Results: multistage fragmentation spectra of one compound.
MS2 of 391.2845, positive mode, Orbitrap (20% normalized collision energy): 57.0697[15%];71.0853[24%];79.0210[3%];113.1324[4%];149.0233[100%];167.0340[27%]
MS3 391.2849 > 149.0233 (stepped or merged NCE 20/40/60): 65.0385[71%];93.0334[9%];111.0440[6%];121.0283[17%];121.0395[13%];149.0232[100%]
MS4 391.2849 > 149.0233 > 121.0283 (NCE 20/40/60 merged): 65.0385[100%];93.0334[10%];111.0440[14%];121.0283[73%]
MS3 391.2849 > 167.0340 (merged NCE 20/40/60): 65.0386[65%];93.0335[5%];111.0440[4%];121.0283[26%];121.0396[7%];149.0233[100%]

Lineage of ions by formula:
C24H39O4+ -(C16H34O)-> C8H5O3+ -(CO)-> C7H5O2+
C24H39O4+ -(C16H32)-> C8H7O4+
Question: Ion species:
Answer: [M+H]+
Question: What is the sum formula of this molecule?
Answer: C24H38O4
Question: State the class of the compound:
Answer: Benzenoids > Benzene and substituted derivatives
Question: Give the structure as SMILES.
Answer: CCCCCCCCOC(=O)c1ccccc1C(=O)OCCCCCCCC
Question: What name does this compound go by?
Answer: Dioctyl phthalate
